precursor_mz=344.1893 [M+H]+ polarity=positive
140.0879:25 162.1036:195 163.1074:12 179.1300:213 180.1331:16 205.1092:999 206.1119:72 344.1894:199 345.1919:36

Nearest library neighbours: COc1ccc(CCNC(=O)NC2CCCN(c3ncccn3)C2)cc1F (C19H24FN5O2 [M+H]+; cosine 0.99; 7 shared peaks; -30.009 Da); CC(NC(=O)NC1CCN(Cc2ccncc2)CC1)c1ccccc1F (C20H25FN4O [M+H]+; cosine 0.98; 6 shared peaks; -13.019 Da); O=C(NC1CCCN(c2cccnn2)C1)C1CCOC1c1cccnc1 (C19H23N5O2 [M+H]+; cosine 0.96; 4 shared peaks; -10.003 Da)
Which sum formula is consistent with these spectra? C18H22FN5O
Please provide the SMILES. C1CCC(NC(=O)NCCc2ccccc2F)CN1c1ncccn1
MS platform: Bruker timsTOF Pro 2
Which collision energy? 20 eV
CCS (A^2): 175.5
